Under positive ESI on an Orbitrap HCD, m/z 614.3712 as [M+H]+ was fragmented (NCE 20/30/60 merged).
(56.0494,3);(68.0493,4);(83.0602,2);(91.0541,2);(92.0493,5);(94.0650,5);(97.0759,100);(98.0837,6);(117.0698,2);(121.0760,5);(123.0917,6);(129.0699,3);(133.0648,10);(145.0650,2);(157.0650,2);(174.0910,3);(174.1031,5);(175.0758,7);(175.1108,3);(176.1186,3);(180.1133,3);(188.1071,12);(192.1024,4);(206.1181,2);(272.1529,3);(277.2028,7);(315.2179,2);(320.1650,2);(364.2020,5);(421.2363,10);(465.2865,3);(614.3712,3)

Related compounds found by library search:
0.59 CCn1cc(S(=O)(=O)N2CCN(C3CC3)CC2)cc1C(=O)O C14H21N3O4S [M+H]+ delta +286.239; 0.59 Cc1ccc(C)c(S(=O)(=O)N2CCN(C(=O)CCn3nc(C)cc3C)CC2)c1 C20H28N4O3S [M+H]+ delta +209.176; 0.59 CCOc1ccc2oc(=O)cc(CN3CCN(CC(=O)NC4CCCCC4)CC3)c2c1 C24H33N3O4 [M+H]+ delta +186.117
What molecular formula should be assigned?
C36H47N5O4
Elucidated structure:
CC(C)(C)NC(=O)C1CN(Cc2cccnc2)CCN1CC(O)CC(Cc1ccccc1)C(=O)NC1c2ccccc2CC1O
Best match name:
indinavir
